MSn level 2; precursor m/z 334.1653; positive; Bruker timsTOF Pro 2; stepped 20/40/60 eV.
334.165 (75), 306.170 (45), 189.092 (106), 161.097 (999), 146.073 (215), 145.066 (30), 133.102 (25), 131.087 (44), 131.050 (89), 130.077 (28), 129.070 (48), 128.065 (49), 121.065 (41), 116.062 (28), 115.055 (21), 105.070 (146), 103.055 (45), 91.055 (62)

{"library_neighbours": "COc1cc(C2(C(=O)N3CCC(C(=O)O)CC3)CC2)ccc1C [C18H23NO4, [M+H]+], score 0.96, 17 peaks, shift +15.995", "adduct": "[M+H]+", "candidate_formulas": "C9H25FN5O5P (+0.9 ppm), C18H23NO5 (+1.2 ppm), C19H19N5O (-2.8 ppm), C11H26ClF2N5S (+4.4 ppm), C10H26Cl2FN7 (-9.2 ppm); 39 CHNOPSFCl formulas within 10 ppm", "formula": "C18H23NO5", "fragments": "189.092 C12H13O2+; 161.097 C11H13O+; 146.073 C10H10O+; 131.050 C9H7O+; 105.070 C8H9+", "groups": "carboxylic acid, amide, methoxy, benzene ring, morpholine", "smiles": "C1(C(=O)N2CCOC(CC(=O)O)C2)(c2ccc(C)c(OC)c2)CC1", "name": "2-{4-[1-(3-methoxy-4-methylphenyl)cyclopropanecarbonyl]morpholin-2-yl}acetic acid"}
